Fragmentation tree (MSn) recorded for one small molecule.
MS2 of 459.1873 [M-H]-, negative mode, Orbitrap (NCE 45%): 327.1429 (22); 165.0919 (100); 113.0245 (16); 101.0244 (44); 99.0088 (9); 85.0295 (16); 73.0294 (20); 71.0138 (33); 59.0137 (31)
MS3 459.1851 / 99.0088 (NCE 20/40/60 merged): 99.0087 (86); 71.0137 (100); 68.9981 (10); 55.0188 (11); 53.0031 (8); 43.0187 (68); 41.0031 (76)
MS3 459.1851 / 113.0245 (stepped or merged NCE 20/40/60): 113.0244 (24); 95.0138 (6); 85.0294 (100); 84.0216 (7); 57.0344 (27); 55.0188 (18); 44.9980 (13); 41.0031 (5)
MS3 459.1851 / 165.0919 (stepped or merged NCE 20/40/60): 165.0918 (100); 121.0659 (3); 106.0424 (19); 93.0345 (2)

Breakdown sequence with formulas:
C21H31O11-, minus C17H28O8 gives C4H3O3-
C21H31O11-, minus C16H26O8 gives C5H5O3-
C21H31O11-, minus C11H18O9 gives C10H13O2-
Formula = C21H32O11
Smiles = CC(CCc1ccc(O)cc1)OC1OC(COC2OCC(O)(CO)C2O)C(O)C(O)C1O
